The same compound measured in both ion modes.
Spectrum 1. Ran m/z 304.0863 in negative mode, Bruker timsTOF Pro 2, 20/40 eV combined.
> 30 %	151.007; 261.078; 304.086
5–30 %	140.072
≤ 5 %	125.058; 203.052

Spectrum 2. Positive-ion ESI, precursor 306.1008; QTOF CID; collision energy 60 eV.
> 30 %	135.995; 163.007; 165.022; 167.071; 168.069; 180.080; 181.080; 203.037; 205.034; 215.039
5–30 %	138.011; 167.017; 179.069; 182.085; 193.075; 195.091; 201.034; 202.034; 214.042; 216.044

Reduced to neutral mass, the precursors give 305.0936 from 304.0863 as [M-H]-, 305.0935 from 306.1008 as [M+H]+.
Formula: C15H16ClN3O2. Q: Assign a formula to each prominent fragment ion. from the [M+H]+ precursor, 215.039 C12H8ClN2+, 203.037 C11H8ClN2+, 168.069 C11H8N2+, 165.022 C8H6ClN2+, 163.007 C8H4ClN2+. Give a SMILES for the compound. N#Cc1ccc(Cl)cc1N1CC2COCCC2(C(N)=O)C1. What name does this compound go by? (3aR,7aR)-2-(5-chloro-2-cyanophenyl)-octahydropyrano[3,4-c]pyrrole-7a-carboxamide.
